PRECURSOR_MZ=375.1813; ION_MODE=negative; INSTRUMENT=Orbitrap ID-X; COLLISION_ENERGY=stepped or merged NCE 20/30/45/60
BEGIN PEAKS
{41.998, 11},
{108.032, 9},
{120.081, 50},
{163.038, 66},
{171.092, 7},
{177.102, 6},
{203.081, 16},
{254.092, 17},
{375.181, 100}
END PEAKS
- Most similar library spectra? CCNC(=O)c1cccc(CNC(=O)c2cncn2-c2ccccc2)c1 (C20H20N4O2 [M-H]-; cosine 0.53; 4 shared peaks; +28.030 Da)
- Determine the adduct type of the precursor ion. [M-H]-
- Determine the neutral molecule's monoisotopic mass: 376.1899
- MolecularFormula: C22H24N4O2
- Which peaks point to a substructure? 41.998 = cyanate
- SMILES: Cc1cccc(C)c1NC(=O)CNC(=O)c1cnn(Cc2ccccc2)c1C
